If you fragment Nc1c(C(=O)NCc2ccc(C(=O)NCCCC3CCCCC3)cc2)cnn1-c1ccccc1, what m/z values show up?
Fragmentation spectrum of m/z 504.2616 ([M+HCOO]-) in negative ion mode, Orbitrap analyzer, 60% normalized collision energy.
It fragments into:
intense (>30%): 65.014 [C3HN2-]; 158.072 [C9H8N3-]. moderate (5-30%): 117.046 [C7H5N2-]; 299.177 [C18H23N2O2-]; 244.171 [C16H22NO-]; 44.998; 141.046 [C9H5N2-]; 365.199 [C21H25N4O2-]. faint (<5%): 64.006 [C3N2-]; 65.998; 159.056 [C9H7N2O-]; 184.051 [C10H6N3O-].
